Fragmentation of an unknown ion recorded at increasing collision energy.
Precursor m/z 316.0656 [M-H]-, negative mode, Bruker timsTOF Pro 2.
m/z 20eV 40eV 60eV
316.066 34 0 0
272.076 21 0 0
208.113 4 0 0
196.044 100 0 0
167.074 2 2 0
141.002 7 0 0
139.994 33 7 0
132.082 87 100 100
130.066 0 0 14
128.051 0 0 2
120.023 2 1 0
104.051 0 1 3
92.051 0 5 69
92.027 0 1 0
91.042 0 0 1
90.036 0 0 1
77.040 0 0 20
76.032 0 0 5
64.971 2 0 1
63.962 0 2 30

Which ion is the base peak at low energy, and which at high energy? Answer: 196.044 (C9H10NO2S-) and 132.082 (C9H10N-), respectively.
What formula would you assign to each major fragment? 272.076 C15H14NO2S-; 196.044 C9H10NO2S-; 139.994 C6H4O2S-; 132.082 C9H10N-; 130.066 C9H8N-; 92.051 C6H6N-; 77.040 C6H5-; 63.962 O2S-
Empirical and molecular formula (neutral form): C16H15NO4S
Structure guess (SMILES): C=CCN(c1ccccc1)S(=O)(=O)c1cccc(C(=O)O)c1
Name: 3-[phenyl(prop-2-en-1-yl)sulfamoyl]benzoic acid
